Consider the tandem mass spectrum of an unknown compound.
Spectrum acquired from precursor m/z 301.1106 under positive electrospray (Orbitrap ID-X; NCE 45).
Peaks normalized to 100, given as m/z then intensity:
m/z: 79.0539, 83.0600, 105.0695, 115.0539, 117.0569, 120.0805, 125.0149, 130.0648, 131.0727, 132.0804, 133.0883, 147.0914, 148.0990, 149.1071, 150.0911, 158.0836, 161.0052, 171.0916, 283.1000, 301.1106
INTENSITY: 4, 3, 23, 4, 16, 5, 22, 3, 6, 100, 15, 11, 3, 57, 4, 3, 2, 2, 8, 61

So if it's [M+H]+, the molecule itself is 301.1106 - 1.0073 = 300.1033 Da.
Taking C17H17ClN2O from the 21 candidates at 5 ppm (+1.3 ppm error, RDBE 10).
Candidate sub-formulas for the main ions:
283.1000 C17H16ClN2+, loss of water (H2O)
149.1071 C9H13N2+, loss of C8H5ClO
147.0914 C9H11N2+, loss of C8H7ClO
133.0883 C9H11N+, loss of C8H7ClNO
132.0804 C9H10N+, loss of C8H8ClNO
131.0727 C9H9N+, loss of C8H9ClNO
125.0149 C7H6Cl+, loss of C10H12N2O; chlorobenzyl
120.0805 C8H10N+, loss of C9H8ClNO
117.0569 C8H7N+, loss of C9H11ClNO
Annotated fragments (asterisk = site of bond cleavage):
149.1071 *NCc1cncc(C2CC2)c1
147.0914 *NCc1cncc(C2CC2)c1
133.0883 *Cc1cncc(C2CC2)c1
132.0804 *Cc1cncc(C2CC2)c1
The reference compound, O=C(Cc1ccc(Cl)cc1)NCc1cncc(C2CC2)c1, has the formula C17H17ClN2O.
